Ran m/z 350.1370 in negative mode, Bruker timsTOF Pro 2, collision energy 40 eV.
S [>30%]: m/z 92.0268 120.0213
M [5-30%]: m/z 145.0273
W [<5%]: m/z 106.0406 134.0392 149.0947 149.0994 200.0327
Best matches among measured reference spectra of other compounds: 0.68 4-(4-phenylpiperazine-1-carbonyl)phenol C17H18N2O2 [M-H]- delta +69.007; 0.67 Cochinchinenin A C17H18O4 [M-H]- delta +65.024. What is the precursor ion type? [M-H]-. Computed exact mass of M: 351.1446. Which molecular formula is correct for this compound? C19H20F3NO2. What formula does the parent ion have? C19H19F3NO2-. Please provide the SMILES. CC(C)OCc1ccc(C(=O)NCc2cccc(C(F)(F)F)c2)cc1. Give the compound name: 4-[(propan-2-yloxy)methyl]-N-{[3-(trifluoromethyl)phenyl]methyl}benzamide.
